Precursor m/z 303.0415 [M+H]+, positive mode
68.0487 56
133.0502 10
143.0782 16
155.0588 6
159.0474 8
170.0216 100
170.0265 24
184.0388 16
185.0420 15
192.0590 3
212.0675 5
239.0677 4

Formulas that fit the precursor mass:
C15H11O5P (-0.6 ppm), C12H9F3N2O2S (+1.8 ppm), C7H5ClF2N10 (-4.3 ppm), C14H10N2O4S (-6.3 ppm), C13H10F3O3P (+7.5 ppm); 71 CHNOPSFCl formulas within 10 ppm
Formula:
C12H9F3N2O2S
Give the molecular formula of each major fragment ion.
170.0216 C8H3F3N+, 68.0487 C4H6N+
Write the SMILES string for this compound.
C#CCN(C)S(=O)(=O)c1ccc(C(F)(F)F)cc1C#N
MS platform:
Bruker timsTOF Pro 2
Energy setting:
40 eV
Collision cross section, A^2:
155.5
